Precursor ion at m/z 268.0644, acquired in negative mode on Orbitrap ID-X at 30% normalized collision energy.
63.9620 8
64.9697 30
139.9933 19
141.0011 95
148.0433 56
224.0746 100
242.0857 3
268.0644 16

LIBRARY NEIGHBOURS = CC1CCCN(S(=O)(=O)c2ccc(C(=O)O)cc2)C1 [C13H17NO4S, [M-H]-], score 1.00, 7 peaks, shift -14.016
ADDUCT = [M-H]-
FORMULA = C12H15NO4S
SMILES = O=C(O)c1ccc(S(=O)(=O)N2CCCCC2)cc1
